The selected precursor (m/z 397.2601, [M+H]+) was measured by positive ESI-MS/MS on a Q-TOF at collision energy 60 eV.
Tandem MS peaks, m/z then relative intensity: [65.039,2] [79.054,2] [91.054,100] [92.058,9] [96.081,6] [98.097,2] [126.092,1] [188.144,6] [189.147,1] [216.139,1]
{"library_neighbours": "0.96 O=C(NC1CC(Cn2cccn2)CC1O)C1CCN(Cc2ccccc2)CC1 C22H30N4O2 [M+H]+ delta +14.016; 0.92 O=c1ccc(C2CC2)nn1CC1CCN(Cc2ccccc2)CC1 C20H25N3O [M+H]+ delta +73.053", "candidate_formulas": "C15H34ClFN8O (0.0 ppm), C23H32N4O2 (+0.8 ppm), C20H41FO2S2 (-1.0 ppm), C19H37FO7 (+1.2 ppm), C17H34F2N4O4 (-5.0 ppm); 43 CHNOPSFCl formulas within 10 ppm", "formula": "C23H32N4O2", "fragments": "188.144 C13H18N+, 96.081 C6H10N+, 91.054 C7H7+", "groups": "amide; alcohol; tertiary amine; benzene ring; piperidine; pyrazole", "smiles": "CC1(C(=O)NC2CC(Cn3cccn3)CC2O)CCN(Cc2ccccc2)CC1"}
